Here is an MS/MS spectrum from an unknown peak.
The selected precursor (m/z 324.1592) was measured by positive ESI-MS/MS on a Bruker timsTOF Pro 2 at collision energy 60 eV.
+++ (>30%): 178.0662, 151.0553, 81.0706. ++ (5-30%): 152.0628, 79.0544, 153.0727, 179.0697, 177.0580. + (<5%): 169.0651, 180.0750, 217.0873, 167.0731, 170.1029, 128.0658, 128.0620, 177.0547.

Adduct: [M+H]+
Formula: C20H21NO3
Smiles: c1ccc(-c2ccccc2)c(NC(=O)C2CCCCC2C(=O)O)c1
Name: 2-[([1,1'-biphenyl]-2-ylamino)carbonyl]cyclohexanecarboxylic acid
